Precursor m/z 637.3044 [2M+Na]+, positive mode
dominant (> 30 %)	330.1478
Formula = C17H22FNO3
Precursor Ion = C34H44F2N2NaO6+
Fragments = 330.1478 C17H22FNNaO3+
Instrument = Bruker timsTOF Pro 2
Collision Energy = stepped 20/40/60 eV
Ccs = 251.6
